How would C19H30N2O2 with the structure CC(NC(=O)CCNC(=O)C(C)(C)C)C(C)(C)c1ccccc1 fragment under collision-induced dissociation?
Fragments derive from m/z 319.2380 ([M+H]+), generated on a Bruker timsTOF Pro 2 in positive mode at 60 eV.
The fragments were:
mz = 91.055 105.070 103.054 77.039 79.055 102.092 72.045
Relative = 1000 751 101 66 64 39 33
assignment = - [C8H9+] [C8H7+] [C6H5+] [C6H7+] [C5H12NO+] [C3H6NO+]
CCS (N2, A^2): 184.5
